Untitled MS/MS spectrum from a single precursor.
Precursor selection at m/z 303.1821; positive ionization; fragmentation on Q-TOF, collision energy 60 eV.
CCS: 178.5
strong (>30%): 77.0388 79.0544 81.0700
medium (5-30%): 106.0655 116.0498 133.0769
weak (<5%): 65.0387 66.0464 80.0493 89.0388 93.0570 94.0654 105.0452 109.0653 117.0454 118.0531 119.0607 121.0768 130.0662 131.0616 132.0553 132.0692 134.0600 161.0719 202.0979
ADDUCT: [M+H]+
NEUTRAL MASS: 302.1743
PRECURSOR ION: C16H23N4O2+
FRAGMENTS: 133.0769 C8H9N2+; 106.0655 C7H8N+; 81.0700 C6H9+; 79.0544 C6H7+; 77.0388 C6H5+
FORMULA: C16H22N4O2
RDBE: 8
GROUPS: amide, piperidine, pyrazole, alkyne
SMILES: CC(C)(C)C#CC(=O)N1CCCCC1c1[nH]ncc1C(N)=O
